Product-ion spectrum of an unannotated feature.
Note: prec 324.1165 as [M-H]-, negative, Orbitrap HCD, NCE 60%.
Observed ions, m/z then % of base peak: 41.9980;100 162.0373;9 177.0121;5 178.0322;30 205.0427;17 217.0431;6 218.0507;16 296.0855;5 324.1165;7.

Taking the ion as [M-H]-, the neutral mass is 324.1165 + 1.0073 = 325.1238 Da.
Elemental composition C18H19N3OS (-3.4 ppm, RDBE 11), picked from 25 formulas within 5 ppm.
Reading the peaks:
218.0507 C11H10N2OS-, loss of C7H8N
217.0431 C11H9N2OS-, loss of C7H9N
205.0427 C10H9N2OS-, loss of C8H9N
177.0121 C8H5N2OS-, loss of C10H13N
41.9980 CNO-, loss of C17H18N2S; cyanate
Substructures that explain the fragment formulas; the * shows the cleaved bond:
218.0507 *Cc1nc2sc3c(c2c(=O)[nH]1)CCCC3
217.0431 *Cc1nc2sc3c(c2c(=O)[nH]1)CCCC3
205.0427 *c1nc2sc3c(c2c(=O)[nH]1)CCCC3
Taken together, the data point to C1CCc2c(sc3nc(CNc4ccc(C)cc4)[nH]c(=O)c23)C1 (C18H19N3OS).
